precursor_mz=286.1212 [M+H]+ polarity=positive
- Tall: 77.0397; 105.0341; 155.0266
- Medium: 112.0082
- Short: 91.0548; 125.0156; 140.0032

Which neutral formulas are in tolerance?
C14H20ClNO3 (+2.6 ppm), C12H19N3O3S (-2.8 ppm), C10H18F3N3OS (+5.8 ppm); 29 CHNOPSFCl formulas within 10 ppm
Molecular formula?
C14H20ClNO3
Product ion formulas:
155.0266 C8H8ClO+, 105.0341 C7H5O+, 77.0397 C6H5+
Do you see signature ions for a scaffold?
91.0548 = benzyl/tropylium, 77.0397 = phenyl
In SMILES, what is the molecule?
c1(Cl)cc(CN2CC(OC)CC2CO)ccc1OC
Which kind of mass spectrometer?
Bruker timsTOF Pro 2
Collision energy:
60 eV
CCS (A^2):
166.3
